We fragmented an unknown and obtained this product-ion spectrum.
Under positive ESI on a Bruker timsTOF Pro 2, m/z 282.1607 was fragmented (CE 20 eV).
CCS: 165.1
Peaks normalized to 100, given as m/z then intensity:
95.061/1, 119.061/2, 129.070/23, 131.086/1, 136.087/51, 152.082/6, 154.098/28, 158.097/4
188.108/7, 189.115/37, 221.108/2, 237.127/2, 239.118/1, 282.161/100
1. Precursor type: [M+H]+
2. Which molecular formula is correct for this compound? C17H19N3O
3. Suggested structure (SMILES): c1cnc(CN2CCOC3(CCc4ccccc43)C2)nc1
